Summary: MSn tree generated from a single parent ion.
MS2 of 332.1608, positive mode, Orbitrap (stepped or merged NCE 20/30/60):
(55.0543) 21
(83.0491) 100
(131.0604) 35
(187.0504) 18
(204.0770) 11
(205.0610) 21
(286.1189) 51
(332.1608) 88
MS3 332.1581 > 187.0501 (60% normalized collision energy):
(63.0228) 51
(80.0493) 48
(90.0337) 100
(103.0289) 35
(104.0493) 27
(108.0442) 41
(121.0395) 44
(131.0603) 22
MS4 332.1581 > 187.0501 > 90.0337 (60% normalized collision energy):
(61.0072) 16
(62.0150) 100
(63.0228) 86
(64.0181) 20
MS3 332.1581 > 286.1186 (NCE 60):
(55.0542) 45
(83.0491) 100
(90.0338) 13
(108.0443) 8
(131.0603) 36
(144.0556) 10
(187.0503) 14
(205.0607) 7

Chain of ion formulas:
C17H22N3O4+ -(C7H15NO2)-> C10H7N2O2+ -(C4H3NO2)-> C6H4N+
C17H22N3O4+ -(C2H6O)-> C15H16N3O3+
Ion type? [M+H]+. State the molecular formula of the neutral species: C17H21N3O4. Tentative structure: CCOC1COCCC1NC(=O)c1cccn2c(=O)cc(C)nc12.
